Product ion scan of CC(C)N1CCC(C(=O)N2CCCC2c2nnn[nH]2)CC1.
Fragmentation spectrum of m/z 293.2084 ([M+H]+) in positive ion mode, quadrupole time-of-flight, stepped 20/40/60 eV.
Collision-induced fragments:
154.123 / 100 = C9H16NO+
293.209 / 50 = C14H25N6O+
224.189 / 17
112.076 / 13 = C6H10NO+
84.081 / 12 = C5H10N+
112.113 / 11 = C7H14N+
126.129 / 8 = C8H16N+
94.066 / 8 = C6H8N+
127.136 / 6 = C8H17N+
265.202 / 5
CCS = 165.5
